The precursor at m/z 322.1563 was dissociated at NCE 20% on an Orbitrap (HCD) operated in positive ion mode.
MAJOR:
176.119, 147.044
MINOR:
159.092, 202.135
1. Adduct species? [M+H]+
2. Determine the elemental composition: C19H19N3O2
3. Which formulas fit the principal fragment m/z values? 176.119 C10H14N3+, 147.044 C9H7O2+
4. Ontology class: Piperazines
5. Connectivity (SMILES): O=C(C=CN1CC2CC1CN2c1ccccn1)c1ccccc1O
